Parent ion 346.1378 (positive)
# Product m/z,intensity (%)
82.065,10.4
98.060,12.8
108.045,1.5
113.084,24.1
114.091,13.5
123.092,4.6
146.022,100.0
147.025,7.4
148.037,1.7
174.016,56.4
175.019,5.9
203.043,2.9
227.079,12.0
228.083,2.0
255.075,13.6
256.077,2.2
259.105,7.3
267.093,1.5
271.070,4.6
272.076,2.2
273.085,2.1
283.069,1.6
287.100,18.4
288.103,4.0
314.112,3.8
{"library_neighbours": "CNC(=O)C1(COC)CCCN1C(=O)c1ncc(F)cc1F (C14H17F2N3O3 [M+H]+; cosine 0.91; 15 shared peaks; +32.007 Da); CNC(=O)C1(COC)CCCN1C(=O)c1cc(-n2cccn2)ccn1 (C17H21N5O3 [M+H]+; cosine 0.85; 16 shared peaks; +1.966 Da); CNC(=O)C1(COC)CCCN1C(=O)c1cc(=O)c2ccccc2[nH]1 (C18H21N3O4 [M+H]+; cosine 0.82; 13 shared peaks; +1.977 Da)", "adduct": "[M+H]+", "candidate_formulas": "C15H18F3N3O3 (+1.4 ppm), C8H24ClN9S2 (+6.0 ppm), C13H18ClF2N7 (+7.2 ppm), C12H27NO6S2 (+7.4 ppm), C15H24ClN3O2S (+8.0 ppm); 67 CHNOPSFCl formulas within 10 ppm", "formula": "C15H18F3N3O3", "groups": "amide, methoxy, pyridine, pyrrolidine, trifluoromethyl", "smiles": "c1(C(F)(F)F)cccnc1C(=O)N1CCCC1(COC)C(=O)NC", "name": "2-(methoxymethyl)-N-methyl-1-[3-(trifluoromethyl)pyridine-2-carbonyl]pyrrolidine-2-carboxamide", "instrument": "Bruker timsTOF Pro 2", "collision_energy": "40 eV", "ccs": "169.0"}
